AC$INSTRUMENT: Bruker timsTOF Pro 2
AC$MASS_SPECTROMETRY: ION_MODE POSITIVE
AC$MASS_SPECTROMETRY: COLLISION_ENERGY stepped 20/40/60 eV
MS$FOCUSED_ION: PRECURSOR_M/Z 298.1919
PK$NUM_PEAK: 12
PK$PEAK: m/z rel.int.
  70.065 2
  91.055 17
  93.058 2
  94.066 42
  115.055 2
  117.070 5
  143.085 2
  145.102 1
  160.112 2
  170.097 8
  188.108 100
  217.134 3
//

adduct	[M+H]+
candidate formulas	C18H23N3O (+1.7 ppm), C8H24FN9S (-4.4 ppm), C17H28ClNO (-4.4 ppm), C11H28N3O4P (+9.7 ppm); 16 CHNOPSFCl formulas within 10 ppm
formula	C18H23N3O
fragments	188.108 C12H14NO+; 94.066 C6H8N+; 91.055 C7H7+
smiles	Cn1ccc(CNC(=O)N2CCCC2Cc2ccccc2)c1
